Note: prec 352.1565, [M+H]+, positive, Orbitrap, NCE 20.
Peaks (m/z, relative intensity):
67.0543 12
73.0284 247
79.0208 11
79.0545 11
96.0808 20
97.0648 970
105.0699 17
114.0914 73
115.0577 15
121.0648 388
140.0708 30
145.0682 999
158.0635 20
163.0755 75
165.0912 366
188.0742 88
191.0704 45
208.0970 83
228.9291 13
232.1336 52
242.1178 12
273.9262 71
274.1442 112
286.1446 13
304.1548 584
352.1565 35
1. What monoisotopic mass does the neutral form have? 351.1504
2. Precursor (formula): C18H26NO4S+
3. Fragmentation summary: 304.1548 C17H22NO4+, 165.0912 C10H13O2+, 145.0682 C7H13OS+, 121.0648 C8H9O+, 97.0648 C6H9O+
4. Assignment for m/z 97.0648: C6H9O+
5. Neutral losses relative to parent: CH4S (methanethiol) to 304.1548
6. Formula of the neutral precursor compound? C18H25NO4S
7. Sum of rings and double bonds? 7
8. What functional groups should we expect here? amide; thioether; benzene ring
9. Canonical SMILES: CSC1(CNC(=O)C2OCCOC2c2ccccc2)CCOCC1
